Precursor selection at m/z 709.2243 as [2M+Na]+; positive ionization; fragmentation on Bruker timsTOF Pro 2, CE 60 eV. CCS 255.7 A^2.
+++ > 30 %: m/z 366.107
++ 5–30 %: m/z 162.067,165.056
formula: C17H17N3O5
fragments: 366.107 C17H17N3NaO5+; 165.056 C9H9O3+; 162.067 C8H8N3O+
groups: ester; methoxy; benzene ring; pyridine
smiles: COc1ccc(C(=O)OCCn2nc3ccccn3c2=O)c(OC)c1
